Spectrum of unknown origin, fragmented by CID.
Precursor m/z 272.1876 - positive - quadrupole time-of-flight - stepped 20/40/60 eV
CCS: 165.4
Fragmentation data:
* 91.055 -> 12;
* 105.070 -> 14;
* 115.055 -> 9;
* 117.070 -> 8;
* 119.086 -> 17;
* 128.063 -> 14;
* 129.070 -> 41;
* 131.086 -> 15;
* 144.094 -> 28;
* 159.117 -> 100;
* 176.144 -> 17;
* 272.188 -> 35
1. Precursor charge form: [M+H]+
2. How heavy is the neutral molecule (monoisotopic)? 271.1797
3. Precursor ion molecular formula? C15H22N5+
4. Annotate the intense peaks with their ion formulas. 176.144 C12H18N+; 159.117 C12H15+; 144.094 C11H12+; 131.086 C10H11+; 129.070 C10H9+; 128.063 C10H8+; 119.086 C9H11+; 105.070 C8H9+
5. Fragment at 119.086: C9H11+
6. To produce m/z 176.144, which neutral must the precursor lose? C3H4N4
7. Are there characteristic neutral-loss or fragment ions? 91.055 = benzyl/tropylium
8. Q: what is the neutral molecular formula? C15H21N5
9. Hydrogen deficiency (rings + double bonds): 8
10. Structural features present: tertiary amine; benzene ring; pyrrolidine
11. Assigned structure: Cc1cccc(C2CCCN2Cc2nnn(C)n2)c1C
